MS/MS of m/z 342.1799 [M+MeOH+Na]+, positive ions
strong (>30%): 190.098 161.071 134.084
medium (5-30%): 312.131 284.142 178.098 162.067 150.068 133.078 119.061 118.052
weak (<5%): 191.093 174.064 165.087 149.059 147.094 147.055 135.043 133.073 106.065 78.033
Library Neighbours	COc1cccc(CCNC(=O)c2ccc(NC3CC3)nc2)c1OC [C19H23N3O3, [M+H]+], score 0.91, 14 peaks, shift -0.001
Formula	C16H21N3O2
Groups	amide; nitrile; benzene ring
Name	N-tert-butyl-2-[1-(3-cyanophenyl)-N-ethylformamido]acetamide
Smiles	CCN(CC(=O)NC(C)(C)C)C(=O)c1cccc(C#N)c1
Instrument	Bruker timsTOF Pro 2
Collision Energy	40 eV
Ccs	184.9
